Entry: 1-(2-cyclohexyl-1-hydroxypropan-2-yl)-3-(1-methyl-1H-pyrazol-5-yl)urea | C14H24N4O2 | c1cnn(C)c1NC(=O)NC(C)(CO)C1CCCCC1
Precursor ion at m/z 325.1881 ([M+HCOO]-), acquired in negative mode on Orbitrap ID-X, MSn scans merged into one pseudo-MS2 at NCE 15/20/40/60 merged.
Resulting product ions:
#Mass,I,label
41.9983,0.32,CNO-
65.0144,0.03,C3HN2-
81.0332,0.11,C3H3N3-
96.0566,0.50,C4H6N3-
182.1185,1.00,C10H16NO2-
279.1826,0.58,C14H23N4O2-
